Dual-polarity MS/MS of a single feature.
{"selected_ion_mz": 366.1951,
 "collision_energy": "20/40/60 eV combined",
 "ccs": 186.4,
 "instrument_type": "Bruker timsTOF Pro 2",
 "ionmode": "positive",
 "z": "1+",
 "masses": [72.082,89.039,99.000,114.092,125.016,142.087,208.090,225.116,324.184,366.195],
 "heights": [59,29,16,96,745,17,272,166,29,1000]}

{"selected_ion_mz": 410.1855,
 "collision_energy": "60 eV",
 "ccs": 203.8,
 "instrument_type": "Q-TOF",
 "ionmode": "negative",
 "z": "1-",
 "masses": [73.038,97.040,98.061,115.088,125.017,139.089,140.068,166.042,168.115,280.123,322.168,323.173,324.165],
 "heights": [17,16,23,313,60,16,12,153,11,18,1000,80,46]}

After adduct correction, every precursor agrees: 365.1878 from 366.1951 as [M+H]+, 365.1873 from 410.1855 as [M+HCOO]-.
1. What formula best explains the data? C19H28ClN3O2
2. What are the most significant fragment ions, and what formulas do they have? from the [M+H]+ precursor, 225.116 C12H18ClN2+, 208.090 C12H15ClN+, 125.016 C7H6Cl+, 114.092 C6H12NO+, 72.082 C4H10N+
3. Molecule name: N-{1-[(4-chlorophenyl)methyl]piperidin-4-yl}-2-acetamido-3-methylbutanamide
4. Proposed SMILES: c1(CN2CCC(NC(=O)C(NC(C)=O)C(C)C)CC2)ccc(Cl)cc1
